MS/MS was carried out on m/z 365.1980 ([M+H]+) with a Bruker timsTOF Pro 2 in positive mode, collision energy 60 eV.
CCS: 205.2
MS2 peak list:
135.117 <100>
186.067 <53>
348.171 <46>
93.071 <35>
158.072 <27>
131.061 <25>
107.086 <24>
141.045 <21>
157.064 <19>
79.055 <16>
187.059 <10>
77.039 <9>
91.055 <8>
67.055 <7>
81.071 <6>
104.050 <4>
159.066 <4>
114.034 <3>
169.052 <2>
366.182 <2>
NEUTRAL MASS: 364.1899
PRECURSOR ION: C21H25N4O2+
FORMULA: C21H24N4O2
NAME: 1-[4-(adamantane-2-amido)phenyl]-1H-pyrazole-3-carboxamide
SMILES: NC(=O)c1ccn(-c2ccc(NC(=O)C3C4CC5CC(C4)CC3C5)cc2)n1
